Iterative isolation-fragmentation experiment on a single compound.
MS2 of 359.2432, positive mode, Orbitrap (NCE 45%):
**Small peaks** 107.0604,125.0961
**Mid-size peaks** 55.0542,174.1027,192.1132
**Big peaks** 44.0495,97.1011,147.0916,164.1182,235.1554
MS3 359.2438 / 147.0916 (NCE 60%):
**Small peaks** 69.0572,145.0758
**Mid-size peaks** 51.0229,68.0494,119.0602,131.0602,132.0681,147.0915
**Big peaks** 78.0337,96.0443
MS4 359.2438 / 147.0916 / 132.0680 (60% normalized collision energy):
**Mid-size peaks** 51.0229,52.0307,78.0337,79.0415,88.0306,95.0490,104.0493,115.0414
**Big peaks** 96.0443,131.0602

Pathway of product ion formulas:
C20H31N4O2+, minus C11H20N2O2 gives C9H11N2+, minus CH3 gives C8H8N2+
What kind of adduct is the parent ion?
[M+H]+
Which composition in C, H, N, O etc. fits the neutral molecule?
C20H30N4O2
In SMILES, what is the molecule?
CC(NC(=O)CC1CCCCC1)C(=O)NC1CCN(c2ccccn2)C1
